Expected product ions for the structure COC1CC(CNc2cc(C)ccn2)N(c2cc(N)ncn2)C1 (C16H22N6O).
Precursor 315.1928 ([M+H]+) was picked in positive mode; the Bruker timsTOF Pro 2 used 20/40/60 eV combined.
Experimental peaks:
[315.1912:100] / [208.1234:5] / [207.1265:21] / [207.1201:7] / [175.1020:6] / [163.0975:6] / [151.0621:6] / [135.0668:10] / [123.0679:8] / [121.0766:7] /
[92.0502:8]
CCS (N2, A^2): 172.7
